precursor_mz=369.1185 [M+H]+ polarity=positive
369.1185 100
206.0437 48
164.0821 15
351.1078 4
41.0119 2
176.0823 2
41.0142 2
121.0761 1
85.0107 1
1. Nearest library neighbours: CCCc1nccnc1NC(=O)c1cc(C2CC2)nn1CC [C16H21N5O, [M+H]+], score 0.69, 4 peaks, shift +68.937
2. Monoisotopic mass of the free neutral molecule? 368.1107
3. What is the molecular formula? C19H17FN4OS
4. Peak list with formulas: 351.1078 C19H16FN4S+, 206.0437 C11H9FNS+, 164.0821 C8H10N3O+
5. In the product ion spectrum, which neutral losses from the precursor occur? H2O (water) to 351.1078
6. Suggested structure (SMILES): O=C(NCCc1csc(-c2ccc(F)cc2)n1)c1cc2c(nn1)CCC2
7. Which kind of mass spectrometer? Orbitrap ID-X
8. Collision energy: NCE 20
